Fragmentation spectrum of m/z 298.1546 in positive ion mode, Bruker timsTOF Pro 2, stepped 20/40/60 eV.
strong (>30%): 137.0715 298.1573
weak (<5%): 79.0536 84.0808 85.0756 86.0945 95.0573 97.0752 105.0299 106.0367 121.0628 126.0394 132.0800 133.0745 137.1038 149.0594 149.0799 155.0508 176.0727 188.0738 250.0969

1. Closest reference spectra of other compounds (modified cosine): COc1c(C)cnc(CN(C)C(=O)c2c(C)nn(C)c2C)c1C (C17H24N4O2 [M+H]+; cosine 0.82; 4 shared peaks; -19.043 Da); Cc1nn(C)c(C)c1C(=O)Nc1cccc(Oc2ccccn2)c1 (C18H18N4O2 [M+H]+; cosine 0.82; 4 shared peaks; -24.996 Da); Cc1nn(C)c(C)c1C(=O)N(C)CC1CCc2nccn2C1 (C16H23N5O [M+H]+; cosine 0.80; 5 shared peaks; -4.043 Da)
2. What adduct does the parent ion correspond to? [M+H-CH3OH]+
3. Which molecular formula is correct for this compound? C18H23N3O3
4. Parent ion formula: C17H20N3O2+
5. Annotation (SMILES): COC(=O)c1ccc(C(C)C)c(NC(=O)c2c(C)nn(C)c2C)c1
6. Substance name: methyl 4-(propan-2-yl)-3-(1,3,5-trimethyl-1H-pyrazole-4-amido)benzoate
